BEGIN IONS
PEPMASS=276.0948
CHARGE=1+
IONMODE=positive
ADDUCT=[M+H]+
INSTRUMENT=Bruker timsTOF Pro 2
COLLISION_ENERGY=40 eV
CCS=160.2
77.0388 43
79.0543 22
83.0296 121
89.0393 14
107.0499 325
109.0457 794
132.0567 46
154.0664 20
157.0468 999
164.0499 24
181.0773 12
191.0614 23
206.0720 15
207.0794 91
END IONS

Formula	C14H11F2N3O
Smiles	N#Cc1ccnc(NCc2cccc(OC(F)F)c2)c1
